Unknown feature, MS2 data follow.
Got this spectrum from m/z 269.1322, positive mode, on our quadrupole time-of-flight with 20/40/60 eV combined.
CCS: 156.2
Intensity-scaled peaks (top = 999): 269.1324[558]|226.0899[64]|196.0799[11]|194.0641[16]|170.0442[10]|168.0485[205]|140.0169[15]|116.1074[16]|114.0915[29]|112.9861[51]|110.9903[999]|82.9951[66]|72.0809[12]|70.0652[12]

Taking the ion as [M+H]+, the neutral mass is 269.1322 - 1.0073 = 268.1249 Da.
19 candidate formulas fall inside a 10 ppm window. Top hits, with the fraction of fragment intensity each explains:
C11H14F2N6 +0.5 ppm, 6%
C13H20N2O2S +1.4 ppm, 96%
C8H21ClN6S +4.6 ppm, 89%
C10H18F2N2O4 +5.4 ppm, 9%
C9H20N2O7 -7.9 ppm, 5%
Record: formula C13H20N2O2S; mass accuracy +1.4 ppm; RDBE 5; chosen by fragment support.
With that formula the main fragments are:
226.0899 C11H16NO2S+, loss of C2H5N
168.0485 C8H10NOS+, loss of C5H11NO
110.9903 C5H3OS+, loss of C8H18N2O
82.9951 C4H3S+, loss of C9H18N2O2
Substructures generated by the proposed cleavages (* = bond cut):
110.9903 *C(=O)c1cccs1
82.9951 *c1cccs1
Answer: 3-[4-(thiophene-2-carbonyl)-1,4-diazepan-1-yl]propan-1-ol; C13H20N2O2S; c1ccsc1C(=O)N1CCCN(CCCO)CC1
